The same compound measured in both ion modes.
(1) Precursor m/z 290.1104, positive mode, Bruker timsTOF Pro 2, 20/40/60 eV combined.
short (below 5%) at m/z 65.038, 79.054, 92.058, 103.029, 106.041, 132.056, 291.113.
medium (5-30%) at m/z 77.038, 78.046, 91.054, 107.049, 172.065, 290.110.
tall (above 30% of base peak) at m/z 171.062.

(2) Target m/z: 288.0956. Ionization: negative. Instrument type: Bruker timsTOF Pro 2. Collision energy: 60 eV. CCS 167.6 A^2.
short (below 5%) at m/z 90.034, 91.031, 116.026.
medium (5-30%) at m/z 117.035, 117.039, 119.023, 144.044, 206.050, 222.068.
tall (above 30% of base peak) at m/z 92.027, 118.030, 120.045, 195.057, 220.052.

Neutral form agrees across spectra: 289.1031 from 290.1104 as [M+H]+, 289.1029 from 288.0956 as [M-H]-.
{"formula": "C15H13F2N3O", "fragments": "from the [M+H]+ precursor, 171.062 C9H9F2O+; 132.056 C7H6N3+; 107.049 C7H7O+; 91.054 C7H7+; 77.038 C6H5+", "smiles": "N#Cc1ccnc(NCc2cccc(OCC(F)F)c2)c1"}
